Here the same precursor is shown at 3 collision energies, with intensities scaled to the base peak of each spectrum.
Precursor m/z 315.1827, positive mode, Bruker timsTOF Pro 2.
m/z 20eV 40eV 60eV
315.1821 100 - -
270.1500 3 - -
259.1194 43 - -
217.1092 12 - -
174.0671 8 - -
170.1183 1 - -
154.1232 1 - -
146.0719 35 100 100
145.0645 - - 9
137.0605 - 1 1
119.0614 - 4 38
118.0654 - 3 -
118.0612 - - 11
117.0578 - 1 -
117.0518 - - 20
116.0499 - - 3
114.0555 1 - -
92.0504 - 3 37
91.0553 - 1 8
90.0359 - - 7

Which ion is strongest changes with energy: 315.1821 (C17H23N4O2+) at the low end, 146.0719 (C8H8N3+) at the high end.
- Adduct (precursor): [M+H]+
- Peak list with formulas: 259.1194 C13H15N4O2+; 217.1092 C11H13N4O+; 146.0719 C8H8N3+; 92.0504 C6H6N+
- What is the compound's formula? C17H22N4O2
- Putative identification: 1-[3-(cyclopropylmethyl)morpholin-4-yl]-2-{5-methyl-1H-pyrazolo[3,4-b]pyridin-1-yl}ethan-1-one
- Structure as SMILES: Cc1cnc2c(cnn2CC(=O)N2CCOCC2CC2CC2)c1
